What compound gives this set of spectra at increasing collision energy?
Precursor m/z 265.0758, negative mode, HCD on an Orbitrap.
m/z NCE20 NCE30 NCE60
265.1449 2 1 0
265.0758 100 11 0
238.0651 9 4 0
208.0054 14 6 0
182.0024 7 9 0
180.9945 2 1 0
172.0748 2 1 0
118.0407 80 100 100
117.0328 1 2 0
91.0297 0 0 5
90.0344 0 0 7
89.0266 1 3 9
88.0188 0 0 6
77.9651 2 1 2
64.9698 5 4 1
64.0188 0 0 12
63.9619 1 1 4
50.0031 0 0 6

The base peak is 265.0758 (C11H13N4O2S-) when the collision energy is low and 118.0407 (C6H4N3-) when it is high.
Q: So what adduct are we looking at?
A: [M-H]-
Q: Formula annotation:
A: C11H14N4O2S
Q: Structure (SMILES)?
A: CCC1CC1NS(=O)(=O)c1cnn2ncccc12
